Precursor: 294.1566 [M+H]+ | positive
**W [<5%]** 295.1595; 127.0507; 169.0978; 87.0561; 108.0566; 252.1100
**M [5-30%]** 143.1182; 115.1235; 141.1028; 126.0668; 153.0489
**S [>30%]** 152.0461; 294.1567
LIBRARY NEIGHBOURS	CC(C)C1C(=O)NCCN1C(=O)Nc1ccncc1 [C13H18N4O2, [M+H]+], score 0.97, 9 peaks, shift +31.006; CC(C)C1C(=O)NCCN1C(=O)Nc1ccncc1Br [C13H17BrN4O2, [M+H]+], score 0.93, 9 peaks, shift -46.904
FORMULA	C13H19N5O3
GROUPS	lactam, methoxy, urea, piperazine, pyrimidine
SMILES	C1CNC(=O)C(C(C)C)N1C(=O)Nc1ccnc(OC)n1
INSTRUMENT	Bruker timsTOF Pro 2
COLLISION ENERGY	20 eV
CCS	170.5
